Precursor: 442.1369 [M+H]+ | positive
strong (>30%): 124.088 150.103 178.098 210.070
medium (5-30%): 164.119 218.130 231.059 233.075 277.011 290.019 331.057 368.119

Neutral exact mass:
441.1293
Formula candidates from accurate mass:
C21H23N5O2S2 (+0.7 ppm), C20H25ClFN3O3S (+1.6 ppm), C17H24Cl2F3N5O (-3.1 ppm); 243 CHNOPSFCl formulas within 10 ppm
Which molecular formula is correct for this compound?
C21H23N5O2S2
Label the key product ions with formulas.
210.070 C9H12N3OS+, 178.098 C9H12N3O+, 124.088 C6H10N3+
What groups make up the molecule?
lactam; thioether; thiophene; pyrazole; pyrimidine
Resolved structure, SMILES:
C=CCn1c(SC2CCN(c3cc(C)nn3C)C2=O)nc2sc3c(c2c1=O)CCC3
Instrument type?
Bruker timsTOF Pro 2
Collision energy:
40 eV
Collision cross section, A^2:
204.8
